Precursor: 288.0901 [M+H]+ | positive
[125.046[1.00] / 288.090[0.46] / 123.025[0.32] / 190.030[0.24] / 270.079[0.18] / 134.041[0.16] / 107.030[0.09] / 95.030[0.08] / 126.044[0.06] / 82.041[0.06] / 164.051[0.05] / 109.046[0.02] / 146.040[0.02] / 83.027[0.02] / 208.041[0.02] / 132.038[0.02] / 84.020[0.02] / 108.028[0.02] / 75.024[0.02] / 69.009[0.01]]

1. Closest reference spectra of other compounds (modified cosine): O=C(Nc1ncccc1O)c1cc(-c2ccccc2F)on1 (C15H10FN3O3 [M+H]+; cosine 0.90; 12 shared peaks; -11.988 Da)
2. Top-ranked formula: C13H10FN5O2
3. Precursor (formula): C13H11FN5O2+
4. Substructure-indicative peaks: 109.046 = fluorobenzyl
5. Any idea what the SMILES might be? Cc1nc(NC(=O)c2cc(-c3ccccc3F)on2)n[nH]1
6. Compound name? 5-(2-fluorophenyl)-N-(5-methyl-1H-1,2,4-triazol-3-yl)-1,2-oxazole-3-carboxamide
7. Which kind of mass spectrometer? Bruker timsTOF Pro 2
8. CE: stepped 20/40/60 eV
